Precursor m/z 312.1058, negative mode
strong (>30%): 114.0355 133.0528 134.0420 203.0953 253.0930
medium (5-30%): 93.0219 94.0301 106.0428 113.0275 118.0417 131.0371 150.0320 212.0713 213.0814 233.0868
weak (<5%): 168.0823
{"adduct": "[M-H]-", "neutral_mass": "313.1126", "formula": "C15H17F2NO4", "smiles": "COc1cc(C(=O)O)ccc1CCNC(=O)C1(C)CC1(F)F", "instrument": "Bruker timsTOF Pro 2", "collision_energy": "40 eV", "ccs": "179.4"}
